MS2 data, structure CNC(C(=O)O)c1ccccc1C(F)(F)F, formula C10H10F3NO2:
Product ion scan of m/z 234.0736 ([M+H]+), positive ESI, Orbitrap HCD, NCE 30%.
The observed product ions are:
146.060|0.12 "C9H8NO+"
149.063|0.05 "C9H8FN+"
150.071|0.06 "C9H9FN+"
155.030|0.22 "C8H5F2O+"
168.062|1.00 "C9H8F2N+"
188.068|0.90 "C9H9F3N+"
194.061|0.16 "C10H9FNO2+"
203.031|0.09 "C9H6F3O2+"
234.074|0.03 "C10H11F3NO2+"
